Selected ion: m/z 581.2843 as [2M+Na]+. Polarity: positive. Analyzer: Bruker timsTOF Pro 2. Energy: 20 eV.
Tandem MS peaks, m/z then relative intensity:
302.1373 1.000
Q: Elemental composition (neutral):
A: C15H21NO4
Q: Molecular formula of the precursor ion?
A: C30H42N2NaO8+
Q: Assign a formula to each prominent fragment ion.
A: 302.1373 C15H21NNaO4+
